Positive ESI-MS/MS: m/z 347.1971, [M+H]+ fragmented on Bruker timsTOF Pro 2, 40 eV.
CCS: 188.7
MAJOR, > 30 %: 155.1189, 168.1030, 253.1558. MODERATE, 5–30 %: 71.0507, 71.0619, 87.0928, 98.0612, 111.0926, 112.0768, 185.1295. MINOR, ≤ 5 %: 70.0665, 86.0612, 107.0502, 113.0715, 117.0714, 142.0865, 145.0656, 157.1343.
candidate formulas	C14H29F3N2O2S (-1.0 ppm), C19H26N2O4 (+1.6 ppm), C22H25F3 (-2.9 ppm); 39 CHNOPSFCl formulas within 10 ppm
formula	C19H26N2O4
fragments	253.1558 C13H21N2O3+, 185.1295 C9H17N2O2+, 168.1030 C9H14NO2+, 155.1189 C8H15N2O+, 111.0926 C6H11N2+, 98.0612 C5H8NO+, 87.0928 C4H11N2+, 71.0507 C4H7O+
smiles	N1(C(=O)CCCOc2ccccc2)CCN(C(=O)C2CCCO2)CC1
